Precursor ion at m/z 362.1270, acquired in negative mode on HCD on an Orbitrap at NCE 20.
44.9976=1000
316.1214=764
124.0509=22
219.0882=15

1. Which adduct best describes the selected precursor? [M+HCOO]-
2. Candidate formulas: C15H16FN5O2 (0.0 ppm), C18H15N5O (+3.6 ppm), C14H20FNO6 (+4.2 ppm); 20 CHNOPSFCl formulas within 5 ppm
3. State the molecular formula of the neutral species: C15H16FN5O2
4. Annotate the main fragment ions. 316.1214 C15H15FN5O2-
5. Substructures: amide; pyridine; pyrrolidine; pyrazole; aryl fluoride
6. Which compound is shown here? N-{1-[1-(3-fluoropyridine-4-carbonyl)pyrrolidin-3-yl]-1H-pyrazol-4-yl}acetamide
7. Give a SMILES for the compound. CC(=O)Nc1cnn(C2CCN(C(=O)c3ccncc3F)C2)c1
